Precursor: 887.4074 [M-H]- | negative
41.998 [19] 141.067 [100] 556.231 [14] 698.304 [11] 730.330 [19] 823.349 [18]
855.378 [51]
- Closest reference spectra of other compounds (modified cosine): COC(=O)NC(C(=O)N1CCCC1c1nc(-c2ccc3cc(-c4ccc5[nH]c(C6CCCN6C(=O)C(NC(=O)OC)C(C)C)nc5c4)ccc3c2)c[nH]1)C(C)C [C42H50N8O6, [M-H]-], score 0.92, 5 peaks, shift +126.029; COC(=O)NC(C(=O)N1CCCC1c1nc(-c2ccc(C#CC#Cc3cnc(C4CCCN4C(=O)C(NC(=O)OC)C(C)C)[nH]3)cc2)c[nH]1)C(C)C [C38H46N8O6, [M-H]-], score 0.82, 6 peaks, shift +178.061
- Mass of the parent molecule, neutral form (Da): 888.4134
- Elemental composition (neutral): C49H54F2N8O6
- Assign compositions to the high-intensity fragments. 855.378 C48H49F2N8O5-; 141.067 C6H9N2O2-; 41.998 CNO-
- Compound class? Benzenoids > Fluorenes
- Record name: Ledipasvir
- Structure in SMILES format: COC(=O)NC(C(=O)N1CC2(CC2)CC1c1ncc(-c2ccc3c(c2)C(F)(F)c2cc(-c4ccc5nc(C6C7CCC(C7)N6C(=O)C(NC(=O)OC)C(C)C)[nH]c5c4)ccc2-3)[nH]1)C(C)C
- Instrument: Orbitrap ID-X, MSn scans merged into one pseudo-MS2
- CE: stepped or merged NCE 20/30/40/60
